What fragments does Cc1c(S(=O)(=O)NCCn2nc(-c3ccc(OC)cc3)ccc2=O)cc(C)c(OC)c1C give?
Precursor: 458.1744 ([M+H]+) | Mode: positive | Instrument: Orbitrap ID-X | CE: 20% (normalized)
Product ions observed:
197.0629, 2
215.0813, 4
228.1131, 16
229.0970, 10
244.1079, 2
308.0698, 100
458.1741, 8
